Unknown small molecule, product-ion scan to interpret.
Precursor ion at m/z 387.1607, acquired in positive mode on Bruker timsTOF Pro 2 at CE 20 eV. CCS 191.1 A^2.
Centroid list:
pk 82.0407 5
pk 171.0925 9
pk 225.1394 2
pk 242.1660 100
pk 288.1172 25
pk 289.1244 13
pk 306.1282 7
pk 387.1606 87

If [M+H]+ is correct, the neutral compound is 387.1607 - 1.0073 = 386.1534 Da.
Taking C18H22N6O2S from the 113 candidates at 10 ppm (+2.4 ppm error, RDBE 11).
Observed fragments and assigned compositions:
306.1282 C15H20N3O2S+, loss of C3H3N3
288.1172 C15H18N3OS+, loss of C3H5N3O
242.1660 C15H20N3+, loss of C3H3N3O2S
171.0925 C11H11N2+, loss of C7H12N4O2S
82.0407 C3H4N3+, loss of C15H19N3O2S
Here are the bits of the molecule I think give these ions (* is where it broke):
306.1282 *S(=O)(=O)N1Cc2cnn(-c3ccccc3)c2CC(C)(C)C1
242.1660 *N1Cc2cnn(-c3ccccc3)c2CC(C)(C)C1
171.0925 *Cc1cnn(-c2ccccc2)c1C*
82.0407 *c1cnnn1C
Annotation: Cn1nncc1S(=O)(=O)N1Cc2cnn(-c3ccccc3)c2CC(C)(C)C1, C18H22N6O2S
